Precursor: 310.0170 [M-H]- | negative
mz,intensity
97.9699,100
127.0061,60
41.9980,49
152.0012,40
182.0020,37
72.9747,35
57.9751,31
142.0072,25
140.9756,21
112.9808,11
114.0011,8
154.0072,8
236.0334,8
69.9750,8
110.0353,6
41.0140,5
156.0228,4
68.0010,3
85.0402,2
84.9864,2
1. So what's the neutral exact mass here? 311.0244
2. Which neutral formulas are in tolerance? C11H10ClN5O2S (-0.3 ppm), C11H16Cl2NO3P (-0.7 ppm), C10H12Cl2FN3O3 (+1.0 ppm), C8H11ClFN5O3S (-4.0 ppm); 36 CHNOPSFCl formulas within 5 ppm
3. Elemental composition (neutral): C11H10ClN5O2S
4. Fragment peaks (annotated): 72.9747 C2HOS-; 57.9751 CNS-; 41.9980 CNO-
5. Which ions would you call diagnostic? 41.9980 = cyanate
6. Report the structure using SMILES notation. S(CC(=O)Nc1ccc(Cl)cn1)c1nc(=O)c(C)n[nH]1
7. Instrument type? Orbitrap ID-X
8. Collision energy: 60% (normalized)
